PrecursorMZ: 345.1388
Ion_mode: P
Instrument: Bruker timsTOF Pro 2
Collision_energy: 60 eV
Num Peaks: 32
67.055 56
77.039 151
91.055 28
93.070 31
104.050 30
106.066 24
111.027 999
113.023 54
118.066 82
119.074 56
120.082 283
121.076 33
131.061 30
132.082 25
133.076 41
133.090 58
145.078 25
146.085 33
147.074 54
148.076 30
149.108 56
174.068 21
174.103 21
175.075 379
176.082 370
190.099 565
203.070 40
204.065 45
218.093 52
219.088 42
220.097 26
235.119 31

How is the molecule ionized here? [M+H]+. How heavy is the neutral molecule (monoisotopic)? 344.1307. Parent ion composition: C17H21N4O2S+. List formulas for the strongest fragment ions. 235.119 C11H15N4O2+; 219.088 C10H11N4O2+; 218.093 C11H12N3O2+; 203.070 C10H9N3O2+; 190.099 C10H12N3O+; 176.082 C9H10N3O+; 111.027 C6H7S+. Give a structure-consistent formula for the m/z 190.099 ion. C10H12N3O+. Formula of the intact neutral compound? C17H20N4O2S. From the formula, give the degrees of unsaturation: 10. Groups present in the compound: amide, pyridine, thiophene, pyrazole. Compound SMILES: Cc1ccsc1CNC(=O)Cc1c(C)nc2c(c1C)c(=O)[nH]n2C. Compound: N-[(3-methylthiophen-2-yl)methyl]-2-{1,4,6-trimethyl-3-oxo-1H,2H,3H-pyrazolo[3,4-b]pyridin-5-yl}acetamide.
